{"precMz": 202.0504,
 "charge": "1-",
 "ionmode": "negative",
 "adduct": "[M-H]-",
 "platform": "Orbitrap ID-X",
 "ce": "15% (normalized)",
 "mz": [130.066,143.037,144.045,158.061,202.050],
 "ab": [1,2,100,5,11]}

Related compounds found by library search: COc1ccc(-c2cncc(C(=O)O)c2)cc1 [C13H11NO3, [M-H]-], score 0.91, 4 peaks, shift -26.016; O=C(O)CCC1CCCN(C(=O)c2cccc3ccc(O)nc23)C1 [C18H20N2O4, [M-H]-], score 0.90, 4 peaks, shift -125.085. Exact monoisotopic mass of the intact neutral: 203.0582. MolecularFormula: C11H9NO3. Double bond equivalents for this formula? 8. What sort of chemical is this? Organoheterocyclic compounds > Quinolines and derivatives. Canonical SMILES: c1ccc2nc(OC)cc(C(=O)O)c2c1.
